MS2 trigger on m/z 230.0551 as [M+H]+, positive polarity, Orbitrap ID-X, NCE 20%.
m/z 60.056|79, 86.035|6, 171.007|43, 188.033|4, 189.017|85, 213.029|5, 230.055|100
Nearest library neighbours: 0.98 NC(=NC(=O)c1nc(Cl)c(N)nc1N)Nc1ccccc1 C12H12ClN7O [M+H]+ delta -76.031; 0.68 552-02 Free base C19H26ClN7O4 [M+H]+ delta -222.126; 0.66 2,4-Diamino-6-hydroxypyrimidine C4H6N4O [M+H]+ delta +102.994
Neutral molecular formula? C6H8ClN7O
Major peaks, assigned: 213.029 C6H6ClN6O+, 171.007 C5H4ClN4O+, 86.035 C2H4N3O+, 60.056 CH6N3+
Which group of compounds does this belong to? Diazines / Pyrazines
Any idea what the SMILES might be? NC(N)=NC(=O)c1nc(Cl)c(N)nc1N
Compound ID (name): Amiloride
